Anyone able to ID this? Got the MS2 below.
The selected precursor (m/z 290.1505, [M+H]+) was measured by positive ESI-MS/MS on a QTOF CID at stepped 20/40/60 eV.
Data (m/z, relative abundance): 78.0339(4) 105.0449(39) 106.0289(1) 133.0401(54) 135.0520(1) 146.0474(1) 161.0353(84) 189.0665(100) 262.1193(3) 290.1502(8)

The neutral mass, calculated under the [M+H]+ assumption, is 290.1505 - 1.0073 = 289.1432 Da.
Exam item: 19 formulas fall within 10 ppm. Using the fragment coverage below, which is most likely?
C8H19N9OS -0.4 ppm, 80%
C7H21ClFN7O2 +1.0 ppm, 65%
C10H22F3N3OS -1.2 ppm, 66%
C15H19N3O3 +2.0 ppm, 100%
C10H20ClN7O +5.0 ppm, 66%
C15H19N3O3 accounts for the largest share of fragment intensity and is selected (+2.0 ppm, RDBE 8).
Can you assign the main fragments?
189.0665 C10H9N2O2+, loss of C5H11NO
161.0353 C8H5N2O2+, loss of C7H15NO
133.0401 C7H5N2O+, loss of C8H15NO2
105.0449 C6H5N2+, loss of C9H15NO3
78.0339 C5H4N+, loss of C10H16N2O3
Likely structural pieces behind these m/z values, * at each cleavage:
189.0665 *C(=O)c1ccc2nc(OCC)[nH]c2c1
161.0353 *Oc1nc2ccc(C(*)=O)cc2[nH]1
133.0401 *Oc1nc2ccc(*)cc2[nH]1
Result: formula C15H19N3O3, SMILES CCOc1nc2ccc(C(=O)NCC3CCCO3)cc2[nH]1
